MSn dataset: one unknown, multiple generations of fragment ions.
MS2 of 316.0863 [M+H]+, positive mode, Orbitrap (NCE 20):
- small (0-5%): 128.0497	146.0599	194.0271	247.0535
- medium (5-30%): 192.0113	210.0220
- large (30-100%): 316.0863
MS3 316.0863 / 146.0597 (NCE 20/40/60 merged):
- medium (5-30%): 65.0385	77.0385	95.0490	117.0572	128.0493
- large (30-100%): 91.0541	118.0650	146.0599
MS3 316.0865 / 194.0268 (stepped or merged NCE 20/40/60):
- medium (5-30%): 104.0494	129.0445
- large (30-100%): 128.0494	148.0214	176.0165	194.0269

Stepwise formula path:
C14H14N5O2S+, minus C5H6N4 gives C9H8NO2S+
1. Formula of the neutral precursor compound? C14H13N5O2S
2. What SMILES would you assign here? O=S(=O)(c1cccc2cccnc12)N1CC(n2nccn2)C1
